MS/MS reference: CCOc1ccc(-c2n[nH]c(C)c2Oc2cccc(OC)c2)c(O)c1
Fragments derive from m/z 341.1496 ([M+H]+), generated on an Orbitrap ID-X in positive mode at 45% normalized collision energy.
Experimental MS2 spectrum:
Tall, over 30% at m/z 190.0734; 218.1049.
Medium, 5 to 30% at m/z 147.0437; 161.0592; 161.0713; 175.0751; 189.0657; 242.0813.
